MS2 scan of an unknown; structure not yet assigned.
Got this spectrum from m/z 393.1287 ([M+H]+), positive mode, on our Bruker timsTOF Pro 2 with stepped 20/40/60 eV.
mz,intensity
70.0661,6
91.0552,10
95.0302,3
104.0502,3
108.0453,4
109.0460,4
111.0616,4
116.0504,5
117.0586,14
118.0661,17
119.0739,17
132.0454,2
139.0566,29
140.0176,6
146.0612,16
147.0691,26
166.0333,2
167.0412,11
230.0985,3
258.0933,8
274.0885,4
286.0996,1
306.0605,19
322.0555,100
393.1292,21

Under [M+H]+, neutral M equals 393.1287 - 1.0073 = 392.1214 Da.
Taking C19H21FN2O4S from the 161 candidates at 10 ppm (+2.1 ppm error, RDBE 10).
My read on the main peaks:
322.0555 C15H13FNO4S+, loss of C4H9N
306.0605 C15H13FNO3S+, loss of C4H9NO
258.0933 C15H13FNO2+, loss of C4H9NO2S
230.0985 C14H13FNO+, loss of C5H9NO3S
111.0616 C7H8F+, loss of C12H14N2O4S
109.0460 C7H6F+, loss of C12H16N2O4S; fluorobenzyl
95.0302 C6H4F+, loss of C13H18N2O4S
70.0661 C4H8N+, loss of C15H14FNO4S
Fragment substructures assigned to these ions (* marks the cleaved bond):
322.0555 *S(=O)(=O)c1ccc(NC(=O)C(C)Oc2cccc(F)c2)cc1
258.0933 *c1ccc(NC(=O)C(C)Oc2cccc(F)c2)cc1
95.0302 *c1cccc(F)c1
70.0661 *N(C)C1CC1
The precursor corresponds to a C19H21FN2O4S species with structure CC(Oc1cccc(F)c1)C(=O)Nc1ccc(S(=O)(=O)N(C)C2CC2)cc1.
